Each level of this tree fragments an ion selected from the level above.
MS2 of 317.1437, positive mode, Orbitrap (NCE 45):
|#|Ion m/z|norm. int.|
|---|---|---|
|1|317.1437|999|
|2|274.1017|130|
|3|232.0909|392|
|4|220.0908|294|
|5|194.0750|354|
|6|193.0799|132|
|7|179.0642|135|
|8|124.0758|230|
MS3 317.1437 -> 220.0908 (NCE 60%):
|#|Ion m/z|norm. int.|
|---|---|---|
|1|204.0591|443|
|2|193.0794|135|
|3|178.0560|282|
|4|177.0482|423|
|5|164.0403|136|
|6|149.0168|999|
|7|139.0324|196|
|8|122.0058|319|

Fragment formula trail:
C16H21N4OS+ -(C5H7NO)-> C11H14N3S+
Precursor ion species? [M+H]+. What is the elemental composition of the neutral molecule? C16H20N4OS. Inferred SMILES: CCc1nc(N2CCN3C(=O)CCC3C2)c2scc(C)c2n1.
